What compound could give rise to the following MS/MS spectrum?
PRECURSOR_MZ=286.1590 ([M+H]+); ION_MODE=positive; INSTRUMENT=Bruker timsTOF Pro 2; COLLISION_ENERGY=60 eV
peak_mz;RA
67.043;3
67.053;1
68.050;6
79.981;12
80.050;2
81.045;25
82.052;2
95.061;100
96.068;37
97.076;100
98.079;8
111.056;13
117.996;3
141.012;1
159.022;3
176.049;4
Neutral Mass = 285.1511
Precursor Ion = C13H24N3O2S+
Fragments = 176.049 C5H10N3O2S+, 159.022 C5H7N2O2S+, 97.076 C5H9N2+, 95.061 C5H7N2+, 81.045 C4H5N2+, 79.981 H2NO2S+, 68.050 C4H6N+
Formula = C13H23N3O2S
Rdbe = 4
Smiles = Cc1nn(C)cc1S(=O)(=O)NCC1CCCCCC1
